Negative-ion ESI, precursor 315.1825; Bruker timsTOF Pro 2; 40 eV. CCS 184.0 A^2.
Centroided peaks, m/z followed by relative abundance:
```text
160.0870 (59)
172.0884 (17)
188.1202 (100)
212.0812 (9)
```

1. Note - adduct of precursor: [M-H]-
2. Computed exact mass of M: 316.1899
3. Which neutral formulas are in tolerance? C17H24N4O2 (-0.5 ppm), C10H24N10S (-2.6 ppm), C16H28O6 (+3.8 ppm), C16H29ClN2O2 (-6.3 ppm), C17H29FO2S (+8.1 ppm); 19 CHNOPSFCl formulas within 10 ppm
4. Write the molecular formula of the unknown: C17H24N4O2
5. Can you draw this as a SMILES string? C1CC1C(O)CNC(=O)CCc1c(C)nc2cc(C)nn2c1C
